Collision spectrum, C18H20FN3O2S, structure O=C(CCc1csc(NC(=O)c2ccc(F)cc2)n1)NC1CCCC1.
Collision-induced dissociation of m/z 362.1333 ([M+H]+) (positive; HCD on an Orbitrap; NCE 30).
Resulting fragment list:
* (362.133 35) [C18H21FN3O2S+]
* (277.044 999) [C13H10FN2O2S+]
* (276.060 90) [C13H11FN3OS+]
* (123.024 841) [C7H4FO+]
* (86.096 23) [C5H12N+]
